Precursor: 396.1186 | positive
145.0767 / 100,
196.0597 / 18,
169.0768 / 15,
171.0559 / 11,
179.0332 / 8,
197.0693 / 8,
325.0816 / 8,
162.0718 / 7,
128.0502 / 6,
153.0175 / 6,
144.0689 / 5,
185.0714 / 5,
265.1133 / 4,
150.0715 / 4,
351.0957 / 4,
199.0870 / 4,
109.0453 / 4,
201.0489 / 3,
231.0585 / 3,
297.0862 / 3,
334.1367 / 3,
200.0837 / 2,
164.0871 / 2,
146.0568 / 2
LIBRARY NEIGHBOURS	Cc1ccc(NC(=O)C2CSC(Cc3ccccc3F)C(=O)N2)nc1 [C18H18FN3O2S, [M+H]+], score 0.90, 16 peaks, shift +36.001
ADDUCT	[M+H]+
FORMULA	C21H18FN3O2S
SMILES	c1(CC2SCC(C(=O)Nc3ccc4ccccc4n3)NC2=O)ccccc1F
INSTRUMENT	Bruker timsTOF Pro 2
COLLISION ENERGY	40 eV
CCS	194.9
